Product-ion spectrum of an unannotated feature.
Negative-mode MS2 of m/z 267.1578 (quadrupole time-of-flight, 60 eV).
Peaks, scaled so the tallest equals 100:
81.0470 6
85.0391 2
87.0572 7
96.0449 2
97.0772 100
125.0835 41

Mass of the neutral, [M-H]- basis: 267.1578 + 1.0073 = 268.1651 Da
Accurate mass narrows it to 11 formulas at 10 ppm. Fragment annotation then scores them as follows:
C11H20N6O2 +1.1 ppm, 100%
C8H21FN6O3 -3.1 ppm, 73%
C9H25N4O3P -5.0 ppm, 73%
With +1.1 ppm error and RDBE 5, C11H20N6O2 fits the fragments better than the alternatives.
What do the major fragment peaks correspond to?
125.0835 C5H9N4-, loss of C6H10N2O2
97.0772 C5H9N2-, loss of C6H10N4O2
87.0572 C3H7N2O-, loss of C8H12N4O
81.0470 C4H5N2-, loss of C7H14N4O2
Matched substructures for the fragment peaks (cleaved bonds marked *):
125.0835 *n1nnnc1C(C)(C)C
87.0572 *NC(C)C(N)=O
Our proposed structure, CC(NC(=O)C(C)n1nnnc1C(C)(C)C)C(N)=O, matches the formula C11H20N6O2.
